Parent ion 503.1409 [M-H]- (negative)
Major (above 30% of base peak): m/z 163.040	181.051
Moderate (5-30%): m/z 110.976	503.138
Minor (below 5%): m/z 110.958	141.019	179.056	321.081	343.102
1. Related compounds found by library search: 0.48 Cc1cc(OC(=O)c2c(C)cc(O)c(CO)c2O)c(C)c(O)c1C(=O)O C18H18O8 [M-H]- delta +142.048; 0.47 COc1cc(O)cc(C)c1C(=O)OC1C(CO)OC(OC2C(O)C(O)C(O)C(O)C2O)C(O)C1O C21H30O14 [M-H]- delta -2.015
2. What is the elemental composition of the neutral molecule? C21H28O14
3. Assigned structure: Cc1c2cc(c(C(=O)O)c1C)OC1OC(C(O)C(O)C1O)C(O)C(O)C1OC(O2)C(O)C(O)C1O
4. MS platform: Orbitrap ID-X
5. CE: NCE 20
